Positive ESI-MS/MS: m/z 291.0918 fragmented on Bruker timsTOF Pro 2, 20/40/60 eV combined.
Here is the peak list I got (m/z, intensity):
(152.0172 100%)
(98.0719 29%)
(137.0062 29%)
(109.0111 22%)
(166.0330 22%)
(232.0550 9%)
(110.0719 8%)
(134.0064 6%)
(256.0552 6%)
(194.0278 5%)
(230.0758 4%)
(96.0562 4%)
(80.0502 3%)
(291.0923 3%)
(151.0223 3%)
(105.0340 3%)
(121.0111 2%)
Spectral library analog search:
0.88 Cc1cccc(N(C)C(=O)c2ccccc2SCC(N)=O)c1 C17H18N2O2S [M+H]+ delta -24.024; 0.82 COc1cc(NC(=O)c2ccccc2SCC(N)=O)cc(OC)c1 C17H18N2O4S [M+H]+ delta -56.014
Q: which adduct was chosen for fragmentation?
[M+H]+
Computed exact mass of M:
290.0837
Give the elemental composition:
C13H14N4O2S
What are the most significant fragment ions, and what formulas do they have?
152.0172 C7H6NOS+; 137.0062 C7H5OS+; 98.0719 C4H8N3+
m/z 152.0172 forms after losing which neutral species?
C6H9N3O
Functional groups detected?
amide, thioether, benzene ring, pyrazole
SMILES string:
O=C(Nc1ccn(C)n1)c1ccccc1SCC(N)=O
What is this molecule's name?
2-[(carbamoylmethyl)sulfanyl]-N-(1-methyl-1H-pyrazol-3-yl)benzamide
